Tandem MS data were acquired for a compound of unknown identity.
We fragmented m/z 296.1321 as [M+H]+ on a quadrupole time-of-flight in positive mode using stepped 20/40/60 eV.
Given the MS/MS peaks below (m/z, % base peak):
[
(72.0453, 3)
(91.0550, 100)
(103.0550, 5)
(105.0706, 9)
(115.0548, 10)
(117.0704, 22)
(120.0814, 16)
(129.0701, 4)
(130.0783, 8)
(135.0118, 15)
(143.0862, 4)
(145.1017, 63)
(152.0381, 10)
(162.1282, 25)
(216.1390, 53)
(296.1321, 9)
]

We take [M+H]+, so the intact neutral weighs 296.1321 - 1.0073 = 295.1248 Da.
Of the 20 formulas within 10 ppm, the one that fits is C15H21NO3S (+2.1 ppm, RDBE 6).
The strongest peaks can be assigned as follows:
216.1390 C14H18NO+, loss of CH4O2S
162.1282 C11H16N+, loss of C4H6O3S
152.0381 C4H10NO3S+, loss of C11H12
145.1017 C11H13+, loss of C4H9NO3S
135.0118 C4H7O3S+, loss of C11H15N
120.0814 C8H10N+, loss of C7H12O3S
117.0704 C9H9+, loss of C6H13NO3S
115.0548 C9H7+, loss of C6H15NO3S
91.0550 C7H7+, loss of C8H15NO3S; benzyl/tropylium
The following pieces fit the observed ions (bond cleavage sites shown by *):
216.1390 *CCC(=O)NC(Cc1ccccc1)C1CC1
162.1282 *NC(Cc1ccccc1)C1CC1
152.0381 *NC(=O)CCS(C)(=O)=O
145.1017 *C(Cc1ccccc1)C1CC1
The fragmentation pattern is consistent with CS(=O)(=O)CCC(=O)NC(Cc1ccccc1)C1CC1, formula C15H21NO3S.
